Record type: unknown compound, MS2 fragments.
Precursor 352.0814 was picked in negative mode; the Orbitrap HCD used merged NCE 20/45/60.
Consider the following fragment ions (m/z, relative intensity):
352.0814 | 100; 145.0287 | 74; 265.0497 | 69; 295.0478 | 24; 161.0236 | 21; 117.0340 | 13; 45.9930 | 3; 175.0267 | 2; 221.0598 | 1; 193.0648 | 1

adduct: [M-H]-
formula: C19H15NO6
groups: ketone; nitro; benzene ring
name: Acenocoumarol
smiles: CC(=O)CC(c1ccc([N+](=O)[O-])cc1)c1c(O)c2ccccc2oc1=O
